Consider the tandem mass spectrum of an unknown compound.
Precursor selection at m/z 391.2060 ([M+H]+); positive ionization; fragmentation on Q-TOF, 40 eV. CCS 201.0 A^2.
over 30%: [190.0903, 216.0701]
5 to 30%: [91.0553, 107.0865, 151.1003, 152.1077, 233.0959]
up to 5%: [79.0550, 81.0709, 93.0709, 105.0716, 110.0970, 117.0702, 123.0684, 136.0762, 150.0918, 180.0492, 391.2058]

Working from [M+H]+: M = 391.2060 - 1.0073 = 390.1987 Da.
Q: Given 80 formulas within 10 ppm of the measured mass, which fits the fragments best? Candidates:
C18H31FN2O4S -0.3 ppm, 100%
C14H30N8OS2 +0.8 ppm, 99%
C19H24F2N6O +1.9 ppm, 100%
C21H30N2O3S +2.6 ppm, 99%
Both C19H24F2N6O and C21H30N2O3S rationalize the MS/MS pattern to the same extent, and the correct formula is C21H30N2O3S (+2.6 ppm, RDBE 8).
Fragments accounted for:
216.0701 C9H14NO3S+, loss of C12H17N
190.0903 C8H16NO2S+, loss of C13H15NO
152.1077 C9H14NO+, loss of C12H17NO2S
151.1003 C9H13NO+, loss of C12H18NO2S
150.0918 C9H12NO+, loss of C12H19NO2S
107.0865 C8H11+, loss of C13H20N2O3S
91.0553 C7H7+, loss of C14H24N2O3S; benzyl/tropylium
Fragment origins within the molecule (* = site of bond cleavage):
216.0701 *C(=O)N1CCCC2(CCS(=O)(=O)C2)C1
190.0903 *N1CCCC2(CCS(=O)(=O)C2)C1
91.0553 *C(*)c1ccccc1
Taken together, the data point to C1CC(NC(=O)N2CCCC3(CCS(=O)(=O)C3)C2)CCC1c1ccccc1 (C21H30N2O3S).
